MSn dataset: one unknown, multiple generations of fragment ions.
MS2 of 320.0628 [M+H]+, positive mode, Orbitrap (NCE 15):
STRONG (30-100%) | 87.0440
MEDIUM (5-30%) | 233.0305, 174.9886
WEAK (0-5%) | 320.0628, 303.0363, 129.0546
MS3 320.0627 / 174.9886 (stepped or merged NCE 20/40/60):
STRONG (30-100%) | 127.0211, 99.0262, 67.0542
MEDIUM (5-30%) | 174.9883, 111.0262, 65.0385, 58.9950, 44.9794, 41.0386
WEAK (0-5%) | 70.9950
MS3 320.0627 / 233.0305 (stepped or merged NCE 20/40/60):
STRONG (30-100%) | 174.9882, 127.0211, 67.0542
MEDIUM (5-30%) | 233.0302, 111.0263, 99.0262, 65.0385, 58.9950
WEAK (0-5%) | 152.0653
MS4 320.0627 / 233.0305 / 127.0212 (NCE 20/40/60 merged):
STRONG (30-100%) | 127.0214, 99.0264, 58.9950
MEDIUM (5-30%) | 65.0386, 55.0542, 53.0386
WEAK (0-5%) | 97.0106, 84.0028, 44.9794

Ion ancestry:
C12H18NO5S2+, minus C6H11NO3 gives C6H7O2S2+
formula	C12H17NO5S2
smiles	O=C(CC1OCCCO1)NS(=O)(=O)c1cc(C)c(C)s1
